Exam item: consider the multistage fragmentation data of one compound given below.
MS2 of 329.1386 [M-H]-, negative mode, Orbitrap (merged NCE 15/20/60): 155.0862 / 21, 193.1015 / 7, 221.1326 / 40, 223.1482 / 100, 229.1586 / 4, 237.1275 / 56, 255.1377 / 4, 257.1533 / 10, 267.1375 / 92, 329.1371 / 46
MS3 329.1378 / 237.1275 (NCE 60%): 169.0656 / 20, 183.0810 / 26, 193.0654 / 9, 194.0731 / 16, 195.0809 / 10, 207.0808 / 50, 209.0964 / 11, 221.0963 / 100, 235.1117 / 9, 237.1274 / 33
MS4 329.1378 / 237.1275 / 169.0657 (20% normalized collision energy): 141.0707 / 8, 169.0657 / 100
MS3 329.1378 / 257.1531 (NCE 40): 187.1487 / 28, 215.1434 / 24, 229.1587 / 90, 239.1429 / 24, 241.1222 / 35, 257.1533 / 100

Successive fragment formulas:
C19H21O5-, minus C2H4O4 gives C17H17O-, minus C5H8 gives C12H9O-
C19H21O5-, minus C2O3 gives C17H21O2-
1. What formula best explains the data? C19H22O5
2. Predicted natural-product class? Terpenoids > Diterpenoids
3. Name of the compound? 13-Deoxy-Isogibberellic acid
4. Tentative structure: C=C1CC23CC1CCC2C1=CC2OC(=O)C(C)(C2O)C1C3C(=O)O
5. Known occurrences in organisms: Spinacia oleracea
